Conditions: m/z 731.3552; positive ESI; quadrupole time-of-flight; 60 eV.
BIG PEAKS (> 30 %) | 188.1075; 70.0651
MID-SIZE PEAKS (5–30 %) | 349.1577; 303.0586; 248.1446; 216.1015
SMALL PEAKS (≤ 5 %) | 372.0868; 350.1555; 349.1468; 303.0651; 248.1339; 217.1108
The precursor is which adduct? [2M+H]+. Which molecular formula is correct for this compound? C21H23N3O3. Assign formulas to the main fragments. 216.1015 C13H14NO2+; 188.1075 C12H14NO+; 70.0651 C4H8N+. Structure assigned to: N-[(4-carbamoylphenyl)methyl]-1-(2-phenylacetyl)pyrrolidine-2-carboxamide. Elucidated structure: C1CC(C(=O)NCc2ccc(C(N)=O)cc2)N(C(=O)Cc2ccccc2)C1.
